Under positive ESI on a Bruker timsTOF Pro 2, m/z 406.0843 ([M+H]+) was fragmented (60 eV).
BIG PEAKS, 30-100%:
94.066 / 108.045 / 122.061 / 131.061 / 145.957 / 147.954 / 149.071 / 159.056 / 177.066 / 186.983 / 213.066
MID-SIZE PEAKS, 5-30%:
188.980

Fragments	213.066 C12H9N2O2+, 186.983 C7H5Cl2N2+, 177.066 C9H9N2O2+, 159.056 C9H7N2O+, 145.957 C5H2Cl2N+
Formula	C18H17Cl2N5O2
Rdbe	12
Smiles	Cc1cc(C(=O)N2CCN(c3ncc(Cl)cc3Cl)CC2)c2c(C)noc2n1
